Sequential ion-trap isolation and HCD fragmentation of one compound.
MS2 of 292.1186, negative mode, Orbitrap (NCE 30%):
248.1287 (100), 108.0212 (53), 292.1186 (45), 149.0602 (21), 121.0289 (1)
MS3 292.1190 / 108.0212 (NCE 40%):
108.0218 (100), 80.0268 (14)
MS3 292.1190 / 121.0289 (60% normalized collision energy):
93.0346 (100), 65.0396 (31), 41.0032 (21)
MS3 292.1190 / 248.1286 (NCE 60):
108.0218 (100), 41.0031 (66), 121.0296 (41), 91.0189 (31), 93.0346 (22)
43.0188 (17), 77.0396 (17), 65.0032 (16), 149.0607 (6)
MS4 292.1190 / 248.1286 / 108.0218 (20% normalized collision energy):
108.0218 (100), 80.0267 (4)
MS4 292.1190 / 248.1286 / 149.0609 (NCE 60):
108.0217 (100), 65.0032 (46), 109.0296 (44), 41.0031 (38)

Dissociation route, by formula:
C15H18NO5-, minus C9H14NO3 gives C6H4O2-
C15H18NO5-, minus C8H13NO3 gives C7H5O2-
C15H18NO5-, minus CO2 gives C14H18NO3-, minus C8H14NO gives C6H4O2-
C15H18NO5-, minus CO2 gives C14H18NO3-, minus C5H9NO gives C9H9O2-
Adduct	[M-H]-
Formula	C15H19NO5
Smiles	CC(C)C(NC(=O)c1ccc2c(c1)OCCCO2)C(=O)O
